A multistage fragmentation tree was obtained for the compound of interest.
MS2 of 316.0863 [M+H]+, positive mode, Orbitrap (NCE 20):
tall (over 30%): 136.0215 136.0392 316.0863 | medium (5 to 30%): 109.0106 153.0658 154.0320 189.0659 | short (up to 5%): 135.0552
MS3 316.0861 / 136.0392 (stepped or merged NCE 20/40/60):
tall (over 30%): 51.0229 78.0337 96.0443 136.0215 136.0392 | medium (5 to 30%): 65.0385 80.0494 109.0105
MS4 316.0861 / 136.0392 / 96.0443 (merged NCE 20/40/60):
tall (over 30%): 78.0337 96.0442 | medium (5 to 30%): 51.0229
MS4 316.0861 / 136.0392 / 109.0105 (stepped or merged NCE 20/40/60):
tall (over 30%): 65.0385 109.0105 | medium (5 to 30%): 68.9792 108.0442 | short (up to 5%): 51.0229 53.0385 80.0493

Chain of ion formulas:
C14H14N5O2S+, minus C7H8N4S gives C7H6NO2+, minus C2O gives C5H6NO+
{"formula": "C14H13N5O2S", "smiles": "COc1ncccc1C(=O)NCc1cn(-c2ccsc2)nn1"}
